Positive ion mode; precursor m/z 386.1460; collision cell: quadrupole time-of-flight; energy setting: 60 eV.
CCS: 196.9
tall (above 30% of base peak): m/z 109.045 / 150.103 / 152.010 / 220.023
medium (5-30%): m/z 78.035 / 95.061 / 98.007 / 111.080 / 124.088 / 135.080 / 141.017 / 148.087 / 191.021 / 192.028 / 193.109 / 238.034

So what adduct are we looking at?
[M+H]+
Neutral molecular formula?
C19H20FN5OS
Structure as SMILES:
CCc1nc2n(n1)CC(NC(=O)c1csc(Cc3ccc(F)cc3)n1)CC2
